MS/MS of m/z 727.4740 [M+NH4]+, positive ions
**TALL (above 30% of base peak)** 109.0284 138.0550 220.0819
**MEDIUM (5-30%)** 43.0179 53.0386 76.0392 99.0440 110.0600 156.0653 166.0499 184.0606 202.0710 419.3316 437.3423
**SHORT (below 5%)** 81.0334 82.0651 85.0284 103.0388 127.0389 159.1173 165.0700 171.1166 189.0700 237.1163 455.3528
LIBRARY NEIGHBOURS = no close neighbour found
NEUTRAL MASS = 709.4401
FORMULA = C38H63NO11
RDBE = 8
SMILES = CC(O)(CC(=O)NCC(=O)O)CC(=O)OC1C(O)CC2(C)C3=C(CCC2C1(C)C)C1(C)CCC(C(CO)CCC(O)C(C)(C)O)C1(C)C(O)C3
NAME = Fasciculic acid C
INSTRUMENT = Orbitrap ID-X, MSn scans merged into one pseudo-MS2
COLLISION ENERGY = NCE 20/30/40/60 merged
